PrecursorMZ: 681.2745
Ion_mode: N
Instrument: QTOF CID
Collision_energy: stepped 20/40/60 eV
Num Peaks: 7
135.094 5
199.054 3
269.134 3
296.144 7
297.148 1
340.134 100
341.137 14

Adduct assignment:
[2M-H]-
Formula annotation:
C15H23N3O4S
Formula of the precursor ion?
C30H45N6O8S2-
Enter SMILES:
O=C(O)CC1CCCN(S(=O)(=O)c2cnn(C3CCCC3)c2)C1
Assigned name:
2-{1-[(1-cyclopentyl-1H-pyrazol-4-yl)sulfonyl]piperidin-3-yl}acetic acid
